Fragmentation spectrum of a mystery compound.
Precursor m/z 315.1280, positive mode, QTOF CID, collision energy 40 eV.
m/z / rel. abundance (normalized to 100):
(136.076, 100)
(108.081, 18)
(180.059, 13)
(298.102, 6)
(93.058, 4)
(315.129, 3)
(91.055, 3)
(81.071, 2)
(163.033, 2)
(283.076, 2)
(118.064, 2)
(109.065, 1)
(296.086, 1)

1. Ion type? [M+H]+
2. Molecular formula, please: C16H18N4OS
3. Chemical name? 2-[({2-ethylthieno[2,3-d]pyrimidin-4-yl}amino)methyl]-3,5-dimethyl-1,4-dihydropyridin-4-one
4. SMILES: CCc1nc(NCc2[nH]cc(C)c(=O)c2C)c2ccsc2n1
